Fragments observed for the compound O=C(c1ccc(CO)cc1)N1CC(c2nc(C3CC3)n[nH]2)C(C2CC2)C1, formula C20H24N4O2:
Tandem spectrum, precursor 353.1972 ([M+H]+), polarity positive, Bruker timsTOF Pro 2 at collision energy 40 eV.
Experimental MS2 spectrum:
89.039/12; 107.050/9; 135.045/100
CCS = 189.7
